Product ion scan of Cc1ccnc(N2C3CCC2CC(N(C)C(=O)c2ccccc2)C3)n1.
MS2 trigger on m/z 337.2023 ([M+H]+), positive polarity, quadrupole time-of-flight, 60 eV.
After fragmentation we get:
174.1036 100; 160.0876 52; 148.0883 26; 147.0829 14; 146.0717 8; 134.0726 46; 133.0769 8; 122.0722 39; 110.0723 75; 105.0344 17; 93.0709 9; 93.0460 45; 91.0553 20; 77.0398 28
CCS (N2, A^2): 185.5
